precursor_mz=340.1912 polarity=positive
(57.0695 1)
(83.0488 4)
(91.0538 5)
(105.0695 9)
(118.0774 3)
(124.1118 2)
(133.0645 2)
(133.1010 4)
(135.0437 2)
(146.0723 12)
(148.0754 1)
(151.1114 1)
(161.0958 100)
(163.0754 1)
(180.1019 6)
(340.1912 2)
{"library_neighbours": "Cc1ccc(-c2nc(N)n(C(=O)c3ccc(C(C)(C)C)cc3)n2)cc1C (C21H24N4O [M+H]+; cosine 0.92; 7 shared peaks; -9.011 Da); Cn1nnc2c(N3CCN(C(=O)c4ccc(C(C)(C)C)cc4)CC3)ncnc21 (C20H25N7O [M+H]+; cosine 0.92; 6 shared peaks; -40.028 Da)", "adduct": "[M+H]+", "neutral_mass": "339.1834", "formula": "C21H25NO3", "smiles": "CC(C)(C)c1ccc(C(=O)Nc2cc3c(cc2CCC)OCO3)cc1", "instrument": "Orbitrap ID-X", "collision_energy": "NCE 60%"}
